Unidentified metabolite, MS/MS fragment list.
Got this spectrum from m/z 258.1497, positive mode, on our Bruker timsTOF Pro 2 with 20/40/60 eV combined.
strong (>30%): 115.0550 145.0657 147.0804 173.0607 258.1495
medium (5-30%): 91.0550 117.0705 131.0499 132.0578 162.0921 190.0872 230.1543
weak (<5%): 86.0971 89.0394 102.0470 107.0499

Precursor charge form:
[M+H-NH3]+
Best-fit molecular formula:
C16H22N2O2
Enter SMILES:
COc1cccc2c1CCC2(N)C(=O)NC1CC(C)C1
